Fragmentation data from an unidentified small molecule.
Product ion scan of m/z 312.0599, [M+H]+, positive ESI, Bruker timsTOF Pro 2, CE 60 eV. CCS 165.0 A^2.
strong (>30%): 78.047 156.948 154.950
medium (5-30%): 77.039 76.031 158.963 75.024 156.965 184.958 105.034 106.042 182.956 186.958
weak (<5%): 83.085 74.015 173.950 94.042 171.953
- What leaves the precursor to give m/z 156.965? C8H13NO2
- Diagnostic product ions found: 77.039 = phenyl
- Formula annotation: C14H18BrNO2
- Identify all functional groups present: amide, benzene ring, aryl bromide
- Annotated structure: N(C(=O)COc1ccccc1Br)C1CCCCC1
